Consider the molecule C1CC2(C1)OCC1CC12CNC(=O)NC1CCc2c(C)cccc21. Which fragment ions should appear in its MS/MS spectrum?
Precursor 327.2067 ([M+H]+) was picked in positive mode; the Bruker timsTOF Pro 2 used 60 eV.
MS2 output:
MAJOR, > 30 %: 91.055 116.063 131.086. MODERATE, 5–30 %: 77.039 103.055 115.055 129.071. MINOR, ≤ 5 %: 79.055 93.071 94.066 105.071 108.081 119.086 128.062.
